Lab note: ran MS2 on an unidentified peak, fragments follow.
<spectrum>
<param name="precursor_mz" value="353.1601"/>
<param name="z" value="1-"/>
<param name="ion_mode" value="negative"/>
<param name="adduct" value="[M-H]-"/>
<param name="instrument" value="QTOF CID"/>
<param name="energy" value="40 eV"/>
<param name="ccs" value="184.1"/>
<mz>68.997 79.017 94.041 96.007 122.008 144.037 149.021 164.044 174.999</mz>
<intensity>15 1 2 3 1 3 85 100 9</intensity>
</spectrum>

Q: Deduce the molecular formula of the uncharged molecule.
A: C17H21F3N4O
Q: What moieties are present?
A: urea; benzene ring; pyrazole; trifluoromethyl
Q: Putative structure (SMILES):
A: CC(C)Cc1ccccc1CNC(=O)Nc1cn(C)nc1C(F)(F)F
